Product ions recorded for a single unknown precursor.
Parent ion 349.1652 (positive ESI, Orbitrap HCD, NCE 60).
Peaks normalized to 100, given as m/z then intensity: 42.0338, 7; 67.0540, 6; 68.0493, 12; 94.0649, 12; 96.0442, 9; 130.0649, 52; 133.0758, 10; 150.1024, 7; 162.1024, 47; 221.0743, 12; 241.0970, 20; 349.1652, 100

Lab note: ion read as [M+H]+, so M = 349.1652 - 1.0073 = 348.1579 Da.
Candidate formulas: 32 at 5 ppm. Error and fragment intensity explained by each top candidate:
C10H18F2N10O2 -0.9 ppm, 94%
C15H20F4N4O +1.7 ppm, 83%
C20H20N4O2 -2.0 ppm, 94%
C11H22FN8O2P -2.3 ppm, 94%
C13H20N10S -4.0 ppm, 89%
Fragment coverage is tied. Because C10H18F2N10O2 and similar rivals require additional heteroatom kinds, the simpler C20H20N4O2 is chosen (-2.0 ppm; RDBE 13).
Explained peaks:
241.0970 C14H13N2O2+, loss of C6H8N2
162.1024 C9H12N3+, loss of C11H9NO2
130.0649 C9H8N+, loss of C11H13N3O2
94.0649 C6H8N+, loss of C14H13N3O2
68.0493 C4H6N+, loss of C16H15N3O2
Structural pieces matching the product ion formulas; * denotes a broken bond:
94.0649 *N(*)c1ccccc1
This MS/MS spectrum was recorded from Cc1cc(N2CC3C(=O)N(c4ccccc4)C(=O)C3C2)nc(C2CC2)n1, which has the formula C20H20N4O2.
